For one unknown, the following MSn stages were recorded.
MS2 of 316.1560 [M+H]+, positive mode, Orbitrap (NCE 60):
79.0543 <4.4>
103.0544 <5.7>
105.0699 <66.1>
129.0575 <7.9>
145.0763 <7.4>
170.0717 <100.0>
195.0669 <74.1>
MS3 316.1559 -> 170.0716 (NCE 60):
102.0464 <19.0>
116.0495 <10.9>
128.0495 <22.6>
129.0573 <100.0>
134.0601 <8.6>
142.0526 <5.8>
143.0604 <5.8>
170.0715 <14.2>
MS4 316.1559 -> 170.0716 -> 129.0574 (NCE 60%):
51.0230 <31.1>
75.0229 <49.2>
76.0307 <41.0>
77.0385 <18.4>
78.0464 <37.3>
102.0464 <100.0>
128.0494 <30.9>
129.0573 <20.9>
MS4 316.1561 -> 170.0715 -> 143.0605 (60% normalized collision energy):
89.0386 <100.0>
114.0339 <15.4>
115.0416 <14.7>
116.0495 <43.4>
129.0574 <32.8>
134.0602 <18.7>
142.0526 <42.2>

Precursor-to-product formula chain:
C19H18N5+ -(C9H10N2)-> C10H8N3+ -(CHN2)-> C9H7N+
C19H18N5+ -(C9H10N2)-> C10H8N3+ -(CHN)-> C9H7N2+
{"formula": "C19H17N5", "smiles": "CC(N=C(NC#N)Nc1cccc2ncccc12)c1ccccc1"}
